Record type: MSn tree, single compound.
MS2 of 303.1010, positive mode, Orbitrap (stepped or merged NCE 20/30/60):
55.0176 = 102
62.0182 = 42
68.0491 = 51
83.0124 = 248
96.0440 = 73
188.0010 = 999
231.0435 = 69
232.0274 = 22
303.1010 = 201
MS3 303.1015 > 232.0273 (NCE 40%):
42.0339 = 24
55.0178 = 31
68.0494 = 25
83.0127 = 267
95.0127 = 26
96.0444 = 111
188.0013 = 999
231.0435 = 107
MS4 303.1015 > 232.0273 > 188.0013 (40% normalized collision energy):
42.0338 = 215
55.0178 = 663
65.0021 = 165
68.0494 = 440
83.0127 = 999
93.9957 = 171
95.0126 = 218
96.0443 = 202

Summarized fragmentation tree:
C12H19N2O5S+ -(C4H9N)-> C8H10NO5S+ -(C2H4O)-> C6H6NO4S+
1. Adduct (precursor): [M+H]+
2. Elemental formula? C12H18N2O5S
3. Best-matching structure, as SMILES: CCC1COCCN1C(=O)c1coc(S(=O)(=O)NC)c1
